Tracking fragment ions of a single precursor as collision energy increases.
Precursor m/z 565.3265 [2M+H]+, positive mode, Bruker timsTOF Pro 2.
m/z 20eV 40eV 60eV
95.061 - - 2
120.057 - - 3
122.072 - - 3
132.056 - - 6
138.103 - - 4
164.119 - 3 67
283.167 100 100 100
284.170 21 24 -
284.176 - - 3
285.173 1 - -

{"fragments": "283.167 C15H19N6+, 164.119 C9H14N3+", "formula": "C15H18N6", "smiles": "CC(C)c1nnc2n1CC(Nc1ncccc1C#N)CC2"}
